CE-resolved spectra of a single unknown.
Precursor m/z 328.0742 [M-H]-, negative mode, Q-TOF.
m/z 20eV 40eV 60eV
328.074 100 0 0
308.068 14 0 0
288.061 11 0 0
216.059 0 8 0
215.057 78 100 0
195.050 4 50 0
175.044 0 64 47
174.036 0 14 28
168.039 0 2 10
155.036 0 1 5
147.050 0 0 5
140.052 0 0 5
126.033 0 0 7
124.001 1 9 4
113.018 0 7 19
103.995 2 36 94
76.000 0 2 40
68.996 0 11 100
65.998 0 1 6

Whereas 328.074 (C14H13F3N3OS-) is the most intense fragment under gentle conditions, 68.996 (CF3-) prevails under harsh ones.
Q: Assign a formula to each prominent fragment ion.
308.068 C14H12F2N3OS-; 288.061 C14H11FN3OS-; 215.057 C10H8F3NO-; 195.050 C10H7F2NO-; 175.044 C10H6FNO-; 174.036 C10H5FNO-; 113.018 C4H5N2S-; 103.995 C3F2NO-
Assigned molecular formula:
C14H14F3N3OS
Structure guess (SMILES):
Cn1ccnc1SCc1cccc(C(=O)NCC(F)(F)F)c1
